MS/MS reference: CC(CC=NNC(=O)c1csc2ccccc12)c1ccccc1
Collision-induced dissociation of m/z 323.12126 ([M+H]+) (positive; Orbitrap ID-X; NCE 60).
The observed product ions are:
79.05378:6[C6H7+] 85.03929:3[C3H5N2O+] 91.05380:100[C7H7+] 103.05362:3[C8H7+] 105.06941:66[C8H9+] 109.07552:5 119.08531:6[C9H11+] 131.08522:4[C10H11+] 135.02596:22[C8H7S+] 150.03699:6[C8H8NS+] 161.00520:8[C9H5OS+] 177.04790:96[C9H9N2S+]
